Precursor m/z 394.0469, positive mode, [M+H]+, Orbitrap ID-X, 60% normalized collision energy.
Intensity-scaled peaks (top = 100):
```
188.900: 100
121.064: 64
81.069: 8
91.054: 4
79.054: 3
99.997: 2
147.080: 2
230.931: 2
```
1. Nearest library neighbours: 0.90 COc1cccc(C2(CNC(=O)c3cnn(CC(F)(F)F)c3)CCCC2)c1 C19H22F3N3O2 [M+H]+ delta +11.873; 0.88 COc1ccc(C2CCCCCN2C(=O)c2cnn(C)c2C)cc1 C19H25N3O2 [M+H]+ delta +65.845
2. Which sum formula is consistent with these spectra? C18H20BrNO2S
3. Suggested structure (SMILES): COc1ccc(C2CCCCN(C(=O)c3cc(Br)cs3)C2)cc1
